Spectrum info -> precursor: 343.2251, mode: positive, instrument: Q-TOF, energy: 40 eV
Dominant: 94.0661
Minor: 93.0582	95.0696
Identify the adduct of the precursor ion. [M+H]+. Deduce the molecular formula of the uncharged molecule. C18H26N6O. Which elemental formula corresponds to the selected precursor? C18H27N6O+. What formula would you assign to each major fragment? 94.0661 C6H8N+. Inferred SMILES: C1C(NCc2ccn(C)c2)CCN1c1nc(C(=O)NC)nc(C)c1C.
